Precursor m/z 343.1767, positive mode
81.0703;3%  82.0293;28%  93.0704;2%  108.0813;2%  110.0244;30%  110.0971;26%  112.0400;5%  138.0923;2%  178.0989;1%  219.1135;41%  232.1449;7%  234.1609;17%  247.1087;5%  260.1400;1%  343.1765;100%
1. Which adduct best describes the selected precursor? [M+H]+
2. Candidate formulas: C18H22N4O3 (+0.7 ppm), C12H28Cl2N6O (-2.2 ppm), C17H27ClN2O3 (-4.7 ppm), C18H25ClF2N2 (+5.8 ppm); 49 CHNOPSFCl formulas within 10 ppm
3. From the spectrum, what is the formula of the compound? C18H22N4O3
4. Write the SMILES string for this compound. C1N(C(=O)c2conc2C)CC2CCCC12c1nc(CC2CC2)no1
5. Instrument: Bruker timsTOF Pro 2
6. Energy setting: 20/40/60 eV combined
7. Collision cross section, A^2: 178.5
